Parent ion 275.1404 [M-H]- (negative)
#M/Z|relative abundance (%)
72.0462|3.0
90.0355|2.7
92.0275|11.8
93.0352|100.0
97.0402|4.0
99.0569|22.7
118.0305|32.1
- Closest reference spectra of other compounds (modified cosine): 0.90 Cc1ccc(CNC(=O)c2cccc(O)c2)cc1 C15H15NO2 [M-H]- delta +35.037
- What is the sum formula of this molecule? C15H20N2O3
- The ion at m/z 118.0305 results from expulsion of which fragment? C8H15NO2
- Elucidated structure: CC1(C)CC(NC(=O)CNC(=O)c2ccc(O)cc2)C1
- Instrument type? Bruker timsTOF Pro 2
- Collision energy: 60 eV
- Collision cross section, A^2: 175.4
